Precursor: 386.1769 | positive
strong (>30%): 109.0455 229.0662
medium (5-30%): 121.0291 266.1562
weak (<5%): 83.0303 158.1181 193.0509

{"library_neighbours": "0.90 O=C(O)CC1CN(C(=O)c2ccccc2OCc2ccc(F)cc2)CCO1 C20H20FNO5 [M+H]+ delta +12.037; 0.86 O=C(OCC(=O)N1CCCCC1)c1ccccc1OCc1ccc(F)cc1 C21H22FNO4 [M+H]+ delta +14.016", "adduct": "[M+H]+", "formula": "C22H24FNO4", "smiles": "CC(OC(=O)c1ccccc1OCc1ccc(F)cc1)C(=O)NC1CCCC1", "name": "1-(cyclopentylcarbamoyl)ethyl 2-[(4-fluorophenyl)methoxy]benzoate", "instrument": "Bruker timsTOF Pro 2", "collision_energy": "20 eV", "ccs": "193.5"}
